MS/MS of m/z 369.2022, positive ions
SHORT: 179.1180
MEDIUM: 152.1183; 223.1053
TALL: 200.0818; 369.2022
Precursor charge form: [M+H]+
Top-ranked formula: C19H24N6O2
Which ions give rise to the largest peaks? 200.0818 C11H10N3O+, 152.1183 C8H14N3+
Interpret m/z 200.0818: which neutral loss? C8H15N3O
Candidate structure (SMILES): C1CNC(=O)N1C1CCN(C(=O)c2ccc(-n3nc(C)cc3C)nc2)CC1
Instrument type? Orbitrap ID-X
Energy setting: NCE 20
